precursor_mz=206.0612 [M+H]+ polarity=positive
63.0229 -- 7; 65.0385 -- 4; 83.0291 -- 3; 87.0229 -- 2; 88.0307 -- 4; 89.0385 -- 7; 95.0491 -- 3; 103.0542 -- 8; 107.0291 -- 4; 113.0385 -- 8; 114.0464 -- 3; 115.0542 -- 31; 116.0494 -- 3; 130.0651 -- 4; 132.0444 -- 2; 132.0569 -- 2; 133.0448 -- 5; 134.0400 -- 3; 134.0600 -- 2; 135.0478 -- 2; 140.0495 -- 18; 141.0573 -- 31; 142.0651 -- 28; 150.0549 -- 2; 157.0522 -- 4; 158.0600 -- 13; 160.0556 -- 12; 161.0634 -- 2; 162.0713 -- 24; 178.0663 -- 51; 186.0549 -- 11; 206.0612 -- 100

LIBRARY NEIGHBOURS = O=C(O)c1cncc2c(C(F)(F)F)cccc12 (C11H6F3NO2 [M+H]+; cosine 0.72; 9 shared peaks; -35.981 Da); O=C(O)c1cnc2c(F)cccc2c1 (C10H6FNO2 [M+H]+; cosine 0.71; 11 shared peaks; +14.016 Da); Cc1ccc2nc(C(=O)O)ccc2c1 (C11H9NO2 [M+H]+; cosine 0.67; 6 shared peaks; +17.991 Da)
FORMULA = C11H8FNO2
PRECURSOR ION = C11H9FNO2+
NEUTRAL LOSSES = CO (carbon monoxide) to 178.0663, CO2 (carbon dioxide) to 162.0713
RDBE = 8
SMILES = Cc1cc(F)c2ncc(C(=O)O)cc2c1
INSTRUMENT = Orbitrap ID-X, MSn scans merged into one pseudo-MS2
COLLISION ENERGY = NCE 20/40/45/60 merged
